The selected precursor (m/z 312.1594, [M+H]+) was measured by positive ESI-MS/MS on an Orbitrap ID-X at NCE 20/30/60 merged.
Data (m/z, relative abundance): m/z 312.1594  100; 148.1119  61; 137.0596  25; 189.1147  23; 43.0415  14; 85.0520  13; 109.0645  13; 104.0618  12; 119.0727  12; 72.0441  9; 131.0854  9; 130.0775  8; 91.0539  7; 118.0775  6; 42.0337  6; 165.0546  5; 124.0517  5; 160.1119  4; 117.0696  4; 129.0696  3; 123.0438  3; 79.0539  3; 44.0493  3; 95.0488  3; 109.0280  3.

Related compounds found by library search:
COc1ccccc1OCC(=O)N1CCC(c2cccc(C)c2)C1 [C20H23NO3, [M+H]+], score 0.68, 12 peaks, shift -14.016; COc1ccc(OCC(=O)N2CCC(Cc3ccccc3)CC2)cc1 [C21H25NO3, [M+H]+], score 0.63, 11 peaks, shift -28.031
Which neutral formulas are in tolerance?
C19H21NO3 (-0.1 ppm), C11H23ClFN5O2 (-1.0 ppm), C12H21N7OS (-2.3 ppm); 16 CHNOPSFCl formulas within 5 ppm
Formula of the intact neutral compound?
C19H21NO3
Ion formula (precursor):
C19H22NO3+
Diagnostic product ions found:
91.0539 = benzyl/tropylium
Suggested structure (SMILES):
COc1ccc(OCC(=O)N2CCC(c3ccccc3)C2)cc1
